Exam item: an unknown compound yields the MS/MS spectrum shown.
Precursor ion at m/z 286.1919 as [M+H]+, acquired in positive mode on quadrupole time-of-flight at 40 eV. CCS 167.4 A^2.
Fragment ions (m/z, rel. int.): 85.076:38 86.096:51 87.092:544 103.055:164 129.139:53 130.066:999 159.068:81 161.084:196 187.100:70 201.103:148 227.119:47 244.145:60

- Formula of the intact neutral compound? C17H23N3O
- Structure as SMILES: c1cccc(C(CC#N)C(=O)N2CCN(C(C)C)CC2)c1
